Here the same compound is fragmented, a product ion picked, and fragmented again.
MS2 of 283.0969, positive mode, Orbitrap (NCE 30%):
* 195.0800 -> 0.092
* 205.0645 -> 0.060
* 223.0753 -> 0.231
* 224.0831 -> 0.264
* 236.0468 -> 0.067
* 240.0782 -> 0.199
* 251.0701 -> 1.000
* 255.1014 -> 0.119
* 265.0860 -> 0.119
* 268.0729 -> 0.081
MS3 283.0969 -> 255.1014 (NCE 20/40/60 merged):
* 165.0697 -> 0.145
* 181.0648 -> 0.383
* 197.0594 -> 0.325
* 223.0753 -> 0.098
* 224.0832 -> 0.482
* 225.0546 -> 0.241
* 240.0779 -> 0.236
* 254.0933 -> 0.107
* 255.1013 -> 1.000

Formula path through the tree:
C17H15O4+ -(CO)-> C16H15O3+
- What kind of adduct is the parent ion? [M+H-H2O]+
- Elemental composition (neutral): C17H16O5
- Candidate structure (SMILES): COc1cccc(C(O)C2OC(=O)c3ccccc32)c1OC
- Exam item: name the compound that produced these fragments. 3-[(2,3-dimethoxyphenyl)(hydroxy)methyl]-2-benzofuran-1(3H)-one
